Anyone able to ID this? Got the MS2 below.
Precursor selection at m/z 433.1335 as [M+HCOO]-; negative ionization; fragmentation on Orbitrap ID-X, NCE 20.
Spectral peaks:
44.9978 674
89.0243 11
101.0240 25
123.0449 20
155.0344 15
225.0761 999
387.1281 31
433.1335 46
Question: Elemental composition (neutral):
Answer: C17H24O10
Question: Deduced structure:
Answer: O1C=C(C(=O)OC)C2CC(=O)C(C)C2C1OC1OC(CO)C(O)C(O)C1O
Question: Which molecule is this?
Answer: 7-Ketologanin
